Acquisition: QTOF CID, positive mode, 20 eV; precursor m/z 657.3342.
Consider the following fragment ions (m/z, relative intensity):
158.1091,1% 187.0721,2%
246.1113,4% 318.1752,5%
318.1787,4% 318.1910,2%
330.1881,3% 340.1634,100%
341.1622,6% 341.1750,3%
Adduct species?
[2M+Na]+
What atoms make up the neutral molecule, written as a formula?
C17H23N3O3
Q: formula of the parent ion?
C34H46N6NaO6+
SMILES:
Cc1c(C(NC(=O)C(C)NC(N)=O)C(C)C)oc2ccccc12
